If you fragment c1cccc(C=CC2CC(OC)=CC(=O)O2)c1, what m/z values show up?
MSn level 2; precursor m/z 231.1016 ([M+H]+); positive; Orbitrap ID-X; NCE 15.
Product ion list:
55.018 92 C3H3O+; 99.044 29 C5H7O2+; 115.054 1000 C9H7+; 129.070 134 C10H9+; 143.085 22 C11H11+; 153.070 162 C12H9+; 155.085 231 C12H11+; 157.065 75 C11H9O+; 171.081 125 C12H11O+; 181.065 184 C13H9O+; 185.096 694 C13H13O+; 187.112 61 C13H15O+; 189.091 54 C12H13O2+; 199.075 238 C13H11O2+; 213.091 252 C14H13O2+; 231.102 168 C14H15O3+
